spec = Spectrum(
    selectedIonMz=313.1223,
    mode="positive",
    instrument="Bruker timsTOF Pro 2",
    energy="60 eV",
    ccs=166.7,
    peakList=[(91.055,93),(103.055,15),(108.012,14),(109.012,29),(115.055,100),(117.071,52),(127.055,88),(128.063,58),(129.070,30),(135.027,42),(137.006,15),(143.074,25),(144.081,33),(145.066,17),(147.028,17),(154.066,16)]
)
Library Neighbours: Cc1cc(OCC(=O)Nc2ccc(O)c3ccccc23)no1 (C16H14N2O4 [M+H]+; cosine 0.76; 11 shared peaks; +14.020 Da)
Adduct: [M+H]+
Candidate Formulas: C14H20N2O4S (+2.1 ppm), C13H22ClFO5 (+3.3 ppm), C9H21ClN6O2S (+4.8 ppm), C14H20F4OS (-6.7 ppm); 50 CHNOPSFCl formulas within 10 ppm
Formula: C14H20N2O4S
Fragments: 128.063 C10H8+, 127.055 C10H7+, 117.071 C9H9+, 115.055 C9H7+, 91.055 C7H7+
Diagnostic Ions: 91.055 = benzyl/tropylium
Smiles: COC(=O)C1CN(S(=O)(=O)N(C)C)CC1c1ccccc1
